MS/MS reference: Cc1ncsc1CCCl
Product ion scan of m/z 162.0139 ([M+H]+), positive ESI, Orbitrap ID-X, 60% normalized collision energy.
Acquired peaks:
{58.9949 ... 0.028, 65.0384 ... 0.099, 70.9948 ... 0.065, 72.0027 ... 0.057, 80.0493 ... 0.046, 86.0183 ... 0.035, 99.0262 ... 0.068, 112.0215 ... 0.245, 113.0293 ... 1.000, 126.0372 ... 0.261, 162.0141 ... 0.045}
